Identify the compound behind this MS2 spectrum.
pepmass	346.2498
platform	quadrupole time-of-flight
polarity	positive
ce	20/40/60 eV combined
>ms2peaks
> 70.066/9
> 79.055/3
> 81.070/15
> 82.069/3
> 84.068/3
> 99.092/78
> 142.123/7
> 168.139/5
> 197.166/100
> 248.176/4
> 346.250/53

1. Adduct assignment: [M+H]+
2. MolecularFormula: C20H31N3O2
3. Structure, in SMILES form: Cc1ccccc1NC(=O)CCN1CCN(C(=O)CCC(C)C)CC1
4. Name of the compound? 3-[4-(4-methylpentanoyl)piperazin-1-yl]-N-(2-methylphenyl)propanamide
